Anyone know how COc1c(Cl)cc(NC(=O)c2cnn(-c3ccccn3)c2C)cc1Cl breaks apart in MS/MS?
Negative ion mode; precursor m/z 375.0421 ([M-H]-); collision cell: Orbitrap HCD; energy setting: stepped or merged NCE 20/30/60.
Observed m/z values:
174.9595	100
360.0194	97	C16H10Cl2N4O2-
375.0418	50	C17H13Cl2N4O2-
189.9827	36	C7H6Cl2NO-
158.0723	22	C9H8N3-
93.0454	13	C5H5N2-
201.9463	7	C7H2Cl2NO2-
317.0143	7
64.0189	6	C4H2N-
184.0515	4	C10H6N3O-
238.9775	4
